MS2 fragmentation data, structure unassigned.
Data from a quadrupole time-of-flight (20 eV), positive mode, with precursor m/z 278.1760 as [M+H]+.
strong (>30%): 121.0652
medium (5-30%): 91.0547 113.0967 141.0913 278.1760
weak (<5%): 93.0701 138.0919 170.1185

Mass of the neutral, [M+H]+ basis: 278.1760 - 1.0073 = 277.1687 Da
Considering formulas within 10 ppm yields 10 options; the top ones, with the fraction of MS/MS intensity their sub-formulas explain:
C13H24FNO4 -0.8 ppm, 11%
C16H23NO3 +3.4 ppm, 100%
C10H24N5O2P +7.1 ppm, 16%
C9H20FN7O2 +8.9 ppm, 16%
Fragment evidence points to C16H23NO3; deviation +3.4 ppm, 6 rings plus double bonds.
Reading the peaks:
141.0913 C8H13O2+, loss of C8H11NO
138.0919 C8H12NO+, loss of C8H12O2
121.0652 C8H9O+, loss of C8H15NO2
113.0967 C7H13O+, loss of C9H11NO2
91.0547 C7H7+, loss of C9H17NO3; benzyl/tropylium
Matched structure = 2-ethyl-N-[(2-methoxyphenyl)methyl]oxane-3-carboxamide, C16H23NO3, N(Cc1ccccc1OC)C(=O)C1CCCOC1CC
